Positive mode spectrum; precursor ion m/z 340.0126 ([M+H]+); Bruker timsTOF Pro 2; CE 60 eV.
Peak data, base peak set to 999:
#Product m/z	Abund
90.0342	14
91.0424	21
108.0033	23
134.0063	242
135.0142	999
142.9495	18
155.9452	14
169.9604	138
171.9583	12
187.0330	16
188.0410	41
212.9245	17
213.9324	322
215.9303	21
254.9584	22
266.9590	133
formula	C13H14BrN3OS
smiles	CC(=O)N(C)CCc1nc(-c2ccc(Br)cn2)cs1
name	N-{2-[4-(5-bromopyridin-2-yl)-1,3-thiazol-2-yl]ethyl}-N-methylacetamide
